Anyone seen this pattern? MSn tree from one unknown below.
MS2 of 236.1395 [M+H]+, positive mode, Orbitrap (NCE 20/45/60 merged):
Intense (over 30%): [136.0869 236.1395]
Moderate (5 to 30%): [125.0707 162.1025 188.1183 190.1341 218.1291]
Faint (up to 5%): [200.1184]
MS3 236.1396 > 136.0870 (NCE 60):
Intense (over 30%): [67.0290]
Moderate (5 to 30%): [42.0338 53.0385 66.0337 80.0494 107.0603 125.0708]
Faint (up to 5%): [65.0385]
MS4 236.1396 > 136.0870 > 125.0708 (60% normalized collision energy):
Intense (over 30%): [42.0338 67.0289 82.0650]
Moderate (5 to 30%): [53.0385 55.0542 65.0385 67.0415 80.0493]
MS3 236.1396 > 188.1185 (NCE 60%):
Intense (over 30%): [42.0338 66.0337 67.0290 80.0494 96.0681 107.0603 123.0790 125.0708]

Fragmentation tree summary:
C12H18N3O2+ -(C5H8O2)-> C7H10N3+
C12H18N3O2+ -(CH4O2)-> C11H14N3+
Top-ranked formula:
C12H17N3O2
Any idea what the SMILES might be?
Cc1cc(C)nc(N2CCC(C(=O)O)CC2)n1
What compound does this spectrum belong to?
1-(4,6-dimethylpyrimidin-2-yl)piperidine-4-carboxylic acid
